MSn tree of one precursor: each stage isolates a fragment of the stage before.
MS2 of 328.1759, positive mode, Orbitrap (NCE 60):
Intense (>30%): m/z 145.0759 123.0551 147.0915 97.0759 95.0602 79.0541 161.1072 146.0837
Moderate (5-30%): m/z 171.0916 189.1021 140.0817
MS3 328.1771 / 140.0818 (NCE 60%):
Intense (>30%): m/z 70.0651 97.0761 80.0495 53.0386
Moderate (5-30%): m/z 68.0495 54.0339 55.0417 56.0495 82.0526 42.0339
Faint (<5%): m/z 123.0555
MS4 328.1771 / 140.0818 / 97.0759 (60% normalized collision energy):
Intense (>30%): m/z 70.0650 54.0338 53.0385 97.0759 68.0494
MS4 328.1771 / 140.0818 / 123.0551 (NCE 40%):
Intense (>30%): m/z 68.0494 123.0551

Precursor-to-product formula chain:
C17H22N5O2+, minus C11H12N2O gives C6H10N3O+, minus CHNO gives C5H9N2+
C17H22N5O2+, minus C11H12N2O gives C6H10N3O+, minus H3N gives C6H7N2O+
Ion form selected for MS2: [M+H]+. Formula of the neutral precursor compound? C17H21N5O2. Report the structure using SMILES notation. C(Cc1cnc(=O)[nH]c1)NC(=O)C1C2CCC1(c1ccnn1C)C2.
